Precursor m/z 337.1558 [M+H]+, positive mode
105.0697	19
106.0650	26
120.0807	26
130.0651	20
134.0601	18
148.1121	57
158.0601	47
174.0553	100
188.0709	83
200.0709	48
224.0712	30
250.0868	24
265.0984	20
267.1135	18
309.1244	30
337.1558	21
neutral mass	336.1474
candidate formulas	C11H22FN6O3P (+3.0 ppm), C20H20N2O3 (+3.4 ppm), C14H22F2N2O5 (-3.4 ppm), C10H18F2N8O3 (+4.6 ppm); 27 CHNOPSFCl formulas within 5 ppm
formula	C20H20N2O3
fragments	309.1244 C18H17N2O3+, 224.0712 C14H10NO2+, 158.0601 C10H8NO+
neutral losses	C2H4 (ethylene) to 309.1244
rdbe	12
class	Alkaloids and derivatives > Schizozygine alkaloids
np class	Alkaloids / Tyrosine alkaloids
smiles	O=C1CC23C=CCN4CCC5c6cc7c(cc6N1C5(CC2)C43)OCO7
name	Schizozygine
instrument	Orbitrap ID-X
collision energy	60% (normalized)
